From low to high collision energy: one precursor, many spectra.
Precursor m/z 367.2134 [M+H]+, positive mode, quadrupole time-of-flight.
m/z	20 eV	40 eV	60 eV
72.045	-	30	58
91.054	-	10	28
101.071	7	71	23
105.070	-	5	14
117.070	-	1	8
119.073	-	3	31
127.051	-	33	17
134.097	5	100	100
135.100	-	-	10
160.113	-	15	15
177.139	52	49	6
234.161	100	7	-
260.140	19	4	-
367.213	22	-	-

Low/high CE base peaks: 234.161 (C13H20N3O+) / 134.097 (C9H12N+).
1. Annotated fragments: 260.140 C14H18N3O2+, 234.161 C13H20N3O+, 177.139 C11H17N2+, 160.113 C11H14N+, 134.097 C9H12N+, 127.051 C5H7N2O2+, 119.073 C8H9N+, 105.070 C8H9+
2. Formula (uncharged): C21H26N4O2
3. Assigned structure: CN1CCN(C(=O)CNC(=O)NCc2ccccc2)C(c2ccccc2)C1
